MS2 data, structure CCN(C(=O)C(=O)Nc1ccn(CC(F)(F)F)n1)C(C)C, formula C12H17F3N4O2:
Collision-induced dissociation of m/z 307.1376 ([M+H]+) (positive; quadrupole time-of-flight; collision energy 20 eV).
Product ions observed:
72.0457  4.3 (C3H6NO+)
114.0921  17.7 (C6H12NO+)
166.0591  63.6 (C5H7F3N3+)
176.0437  3.5 (C6H5F3N3+)
192.0388  23.9 (C6H5F3N3O+)
265.0911  100.0 (C9H12F3N4O2+)
307.1388  14.7 (C12H18F3N4O2+)
